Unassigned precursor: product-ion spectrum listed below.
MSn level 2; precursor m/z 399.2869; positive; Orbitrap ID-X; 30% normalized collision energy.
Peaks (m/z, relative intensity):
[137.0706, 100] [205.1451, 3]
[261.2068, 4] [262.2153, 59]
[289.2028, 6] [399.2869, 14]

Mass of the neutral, [M+H]+ basis: 399.2869 - 1.0073 = 398.2796 Da
5 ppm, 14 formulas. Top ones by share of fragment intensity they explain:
C22H34N6O +0.5 ppm, 100%
C19H35FN6O2 -2.3 ppm, 96%
C21H38N2O5 +3.9 ppm, 96%
Best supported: C22H34N6O, mass error +0.5 ppm, RDBE 9.
Going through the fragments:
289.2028 C16H25N4O+, loss of C6H10N2
261.2068 C15H25N4+, loss of C7H10N2O
137.0706 C7H9N2O+, loss of C15H26N4
Structure: CCc1nn(C)cc1C(=O)N(Cc1cc(C)nc(N2CCCCC2)n1)CC(C)C (C22H34N6O).
